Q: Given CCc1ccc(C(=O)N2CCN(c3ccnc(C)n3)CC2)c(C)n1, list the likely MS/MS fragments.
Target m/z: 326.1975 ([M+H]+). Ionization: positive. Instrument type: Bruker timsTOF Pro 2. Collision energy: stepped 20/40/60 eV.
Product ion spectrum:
77.040 3 C6H5+
91.055 4 C7H7+
93.071 9
103.055 2 C8H7+
120.082 18 C8H10N+
136.088 2 C7H10N3+
148.077 38 C9H10NO+
217.135 18 C13H17N2O+
326.200 100 C18H24N5O+
Ion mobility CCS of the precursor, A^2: 188.8
